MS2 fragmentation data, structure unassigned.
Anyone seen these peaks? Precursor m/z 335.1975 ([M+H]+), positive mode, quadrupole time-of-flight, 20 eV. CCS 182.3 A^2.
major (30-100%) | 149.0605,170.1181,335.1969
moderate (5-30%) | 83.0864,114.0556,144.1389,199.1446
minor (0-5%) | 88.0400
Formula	C18H26N2O4
Smiles	CC(C)CC1COCCN1C(=O)NCc1ccc2c(c1)OCCO2
Name	N-[(2,3-dihydro-1,4-benzodioxin-6-yl)methyl]-3-(2-methylpropyl)morpholine-4-carboxamide
